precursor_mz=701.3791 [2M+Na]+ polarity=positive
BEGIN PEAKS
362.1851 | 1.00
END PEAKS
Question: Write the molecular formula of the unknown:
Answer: C20H25N3O2
Question: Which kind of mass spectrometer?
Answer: Bruker timsTOF Pro 2
Question: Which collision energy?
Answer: 40 eV
Question: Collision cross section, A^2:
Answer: 257.8
